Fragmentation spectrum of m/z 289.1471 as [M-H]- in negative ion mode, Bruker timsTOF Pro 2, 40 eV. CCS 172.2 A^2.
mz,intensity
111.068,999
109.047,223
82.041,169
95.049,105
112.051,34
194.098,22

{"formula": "C15H19FN4O", "smiles": "Cc1nc(CNC(=O)CC(C)Cc2cccc(F)c2)n[nH]1"}
